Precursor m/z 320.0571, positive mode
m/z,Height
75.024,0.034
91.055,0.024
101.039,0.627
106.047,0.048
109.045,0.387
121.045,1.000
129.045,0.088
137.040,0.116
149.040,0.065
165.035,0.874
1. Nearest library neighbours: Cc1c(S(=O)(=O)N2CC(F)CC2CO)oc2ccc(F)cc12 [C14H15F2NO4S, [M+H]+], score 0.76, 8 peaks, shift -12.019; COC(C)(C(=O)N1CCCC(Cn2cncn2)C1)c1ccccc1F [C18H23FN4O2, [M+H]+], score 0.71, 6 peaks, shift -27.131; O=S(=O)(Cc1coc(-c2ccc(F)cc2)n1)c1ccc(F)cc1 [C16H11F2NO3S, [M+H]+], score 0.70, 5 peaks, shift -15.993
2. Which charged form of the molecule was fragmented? [M+H]+
3. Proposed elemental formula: C13H12F3NO3S
4. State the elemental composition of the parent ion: C13H13F3NO3S+
5. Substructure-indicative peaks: 109.045 = fluorobenzyl
6. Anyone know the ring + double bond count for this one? 7
7. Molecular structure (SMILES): Cc1c(S(=O)(=O)N2CC(F)C(F)C2)oc2ccc(F)cc12
8. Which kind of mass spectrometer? Bruker timsTOF Pro 2
9. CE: 40 eV
10. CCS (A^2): 165.4
